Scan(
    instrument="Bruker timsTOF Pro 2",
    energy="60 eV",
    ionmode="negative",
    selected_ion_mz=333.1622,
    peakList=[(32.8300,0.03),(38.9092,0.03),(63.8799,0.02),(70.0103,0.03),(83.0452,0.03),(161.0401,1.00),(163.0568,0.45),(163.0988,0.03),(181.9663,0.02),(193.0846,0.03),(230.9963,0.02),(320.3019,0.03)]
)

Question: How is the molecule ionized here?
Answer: [M-H]-
Question: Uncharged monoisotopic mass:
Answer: 334.1693
Question: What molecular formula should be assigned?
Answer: C18H23FN2O3
Question: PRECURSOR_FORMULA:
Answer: C18H22FN2O3-
Question: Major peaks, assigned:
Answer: 163.0568 C10H8FO-
Question: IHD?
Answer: 8
Question: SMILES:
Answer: CC(CC(=O)O)N1CCN(C(=O)C2CCc3cc(F)ccc32)CC1
